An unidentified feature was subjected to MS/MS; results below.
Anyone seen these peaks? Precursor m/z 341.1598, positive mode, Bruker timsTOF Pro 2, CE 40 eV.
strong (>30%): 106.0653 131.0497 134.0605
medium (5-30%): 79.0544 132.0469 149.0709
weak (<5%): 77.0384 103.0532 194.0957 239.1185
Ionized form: [M+H]+
Identify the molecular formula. C18H20N4O3
What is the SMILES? NC(=O)NC(CC(=O)NC(C(N)=O)c1ccccc1)c1ccccc1
